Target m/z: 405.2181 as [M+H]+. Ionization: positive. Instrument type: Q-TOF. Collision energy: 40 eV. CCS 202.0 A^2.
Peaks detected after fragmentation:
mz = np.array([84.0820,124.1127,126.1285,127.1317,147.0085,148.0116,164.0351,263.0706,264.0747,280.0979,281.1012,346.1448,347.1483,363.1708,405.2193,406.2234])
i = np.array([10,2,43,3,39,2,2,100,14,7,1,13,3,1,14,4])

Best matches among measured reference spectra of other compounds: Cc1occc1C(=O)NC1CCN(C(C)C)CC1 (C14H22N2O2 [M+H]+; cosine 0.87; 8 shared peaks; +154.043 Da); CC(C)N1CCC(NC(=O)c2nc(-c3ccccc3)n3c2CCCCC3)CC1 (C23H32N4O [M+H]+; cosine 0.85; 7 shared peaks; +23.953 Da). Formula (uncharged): C25H28N2O3. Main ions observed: 346.1448 C22H20NO3+; 263.0706 C17H11O3+; 126.1285 C8H16N+. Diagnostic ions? 84.0820 = tetrahydropyridinium (piperidine type). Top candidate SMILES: Cc1c(-c2ccccc2)oc2c(C(=O)NC3CCN(C(C)C)CC3)cccc2c1=O.
